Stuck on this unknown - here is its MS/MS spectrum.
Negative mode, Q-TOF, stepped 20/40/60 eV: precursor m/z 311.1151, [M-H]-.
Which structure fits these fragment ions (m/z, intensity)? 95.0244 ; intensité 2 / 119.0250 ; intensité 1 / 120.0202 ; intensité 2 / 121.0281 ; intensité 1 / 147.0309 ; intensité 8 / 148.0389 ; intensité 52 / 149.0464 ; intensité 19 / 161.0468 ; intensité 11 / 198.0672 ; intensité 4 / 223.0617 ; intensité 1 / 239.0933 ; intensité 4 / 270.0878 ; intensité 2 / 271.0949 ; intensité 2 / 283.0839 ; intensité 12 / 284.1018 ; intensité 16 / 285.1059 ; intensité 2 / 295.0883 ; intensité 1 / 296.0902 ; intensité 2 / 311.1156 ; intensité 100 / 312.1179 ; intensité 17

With [M-H]- as the ion type, we get M = 311.1151 + 1.0073 = 312.1224.
Tolerance 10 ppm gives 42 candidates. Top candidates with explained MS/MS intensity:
C16H16N4O3 +0.4 ppm, 87%
C9H16N10OS -1.8 ppm, 87%
C10H17N8O2P +3.7 ppm, 87%
C14H21N2O4P -4.9 ppm, 87%
C9H13FN10O2 +5.4 ppm, 87%
Fragment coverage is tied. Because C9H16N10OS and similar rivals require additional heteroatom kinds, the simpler C16H16N4O3 is chosen (+0.4 ppm; RDBE 11).
Peak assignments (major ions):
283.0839 C14H11N4O3-, loss of ethylene (C2H4)
161.0468 C7H5N4O-, loss of C9H10O2
149.0464 C6H5N4O-, loss of C10H10O2
148.0389 C8H6NO2-, loss of C8H9N3O
147.0309 C6H3N4O-, loss of C10H12O2
Answer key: ethyl 4-[({3-methyl-[1,2]oxazolo[5,4-d]pyrimidin-4-yl}amino)methyl]benzoate (C16H16N4O3); SMILES CCOC(=O)c1ccc(CNc2ncnc3onc(C)c23)cc1
